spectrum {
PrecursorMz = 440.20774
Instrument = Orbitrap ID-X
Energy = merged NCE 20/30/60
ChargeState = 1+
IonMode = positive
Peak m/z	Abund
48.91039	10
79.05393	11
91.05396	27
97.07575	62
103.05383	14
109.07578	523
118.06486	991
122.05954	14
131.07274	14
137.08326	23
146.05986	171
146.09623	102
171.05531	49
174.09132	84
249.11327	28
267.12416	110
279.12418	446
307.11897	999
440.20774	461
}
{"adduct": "[M+H]+", "neutral_mass": "439.2008", "precursor_ion": "C26H26N5O2+", "formula": "C26H25N5O2", "rdbe": "17", "smiles": "c1(-c2cc(=O)n(CC(=O)N3CCCc4ccccc43)c(-n3nc(C)cc3C)n2)ccccc1"}
